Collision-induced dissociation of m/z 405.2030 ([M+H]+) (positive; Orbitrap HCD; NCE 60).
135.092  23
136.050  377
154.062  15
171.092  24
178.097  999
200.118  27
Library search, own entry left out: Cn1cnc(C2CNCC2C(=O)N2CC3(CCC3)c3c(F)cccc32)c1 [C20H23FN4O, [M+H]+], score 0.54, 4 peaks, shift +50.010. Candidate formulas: C14H25F5N6O2 (-0.5 ppm), C22H24N6O2 (-0.9 ppm), C13H33ClN6O4S (-3.8 ppm), C17H32F3O5P (+4.4 ppm), C23H33O2PS (+4.5 ppm); 61 CHNOPSFCl formulas within 5 ppm. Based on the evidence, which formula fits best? C22H24N6O2. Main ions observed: 178.097 C9H12N3O+, 136.050 C6H6N3O+. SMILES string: Cn1nc2c(c1NC(=O)C(=O)N1CCc3c(cnn3-c3ccccc3)C1)CCCC2.
